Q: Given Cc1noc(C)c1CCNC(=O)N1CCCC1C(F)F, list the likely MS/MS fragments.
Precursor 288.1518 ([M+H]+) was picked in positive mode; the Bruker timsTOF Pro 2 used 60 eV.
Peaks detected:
strong (>30%): 148.057 [C6H8F2NO+] 85.046 [C5H6F+] 82.066 [C5H8N+] 80.050 80.032 [C2H4F2N+] 77.021 [C3H3F2+]
medium (5-30%): 128.052 122.078 [C5H10F2N+] 108.045 106.048 [C4H6F2N+] 106.011 [C3H2F2NO+] 102.072 [C5H9FN+] 82.029 74.004 67.043 [C4H5N+] 65.040
Ion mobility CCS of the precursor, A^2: 157.6
